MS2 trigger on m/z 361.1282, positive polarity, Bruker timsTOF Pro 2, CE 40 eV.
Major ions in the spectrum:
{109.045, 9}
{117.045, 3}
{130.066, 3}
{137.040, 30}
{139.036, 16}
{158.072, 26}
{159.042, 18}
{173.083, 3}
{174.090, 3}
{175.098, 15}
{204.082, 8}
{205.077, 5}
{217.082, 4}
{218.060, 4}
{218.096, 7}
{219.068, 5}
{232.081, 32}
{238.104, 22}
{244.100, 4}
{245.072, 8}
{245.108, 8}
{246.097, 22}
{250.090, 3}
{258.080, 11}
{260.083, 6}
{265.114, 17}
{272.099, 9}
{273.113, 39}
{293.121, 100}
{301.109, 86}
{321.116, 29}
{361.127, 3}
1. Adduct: [M+H]+
2. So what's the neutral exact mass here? 360.1198
3. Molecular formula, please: C18H15F3N4O
4. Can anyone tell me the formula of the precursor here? C18H16F3N4O+
5. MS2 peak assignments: 321.116 C18H14FN4O+; 301.109 C18H13N4O+; 273.113 C17H13N4+; 260.083 C16H10N3O+; 159.042 C8H6F3+; 139.036 C8H5F2+; 109.045 C7H6F+
6. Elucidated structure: Cc1nc(-c2cccc(NC(=O)Cc3ccccc3C(F)(F)F)c2)n[nH]1
